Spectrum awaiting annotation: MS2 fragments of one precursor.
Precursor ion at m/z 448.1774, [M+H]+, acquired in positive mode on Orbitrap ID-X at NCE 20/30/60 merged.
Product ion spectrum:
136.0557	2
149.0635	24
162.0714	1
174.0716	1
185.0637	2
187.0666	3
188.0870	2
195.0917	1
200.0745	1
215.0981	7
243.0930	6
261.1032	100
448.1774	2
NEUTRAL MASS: 447.1707
PRECURSOR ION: C24H23FN5O3+
FRAGMENTS: 243.0930 C14H12FN2O+, 215.0981 C13H12FN2+, 187.0666 C11H8FN2+
FORMULA: C24H22FN5O3
RDBE: 16
GROUPS: amide; imide; urea; benzene ring; pyrazole; aryl fluoride
SMILES: Cc1ccc(-n2nc(C(=O)Nc3cccc(C4(C)NC(=O)NC4=O)c3)c3c2CCC3)c(F)c1
